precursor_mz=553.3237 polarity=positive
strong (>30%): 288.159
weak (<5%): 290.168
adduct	[2M+Na]+
formula	C15H23NO3
precursor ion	C30H46N2NaO6+
instrument	Bruker timsTOF Pro 2
collision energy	stepped 20/40/60 eV
ccs	230.3
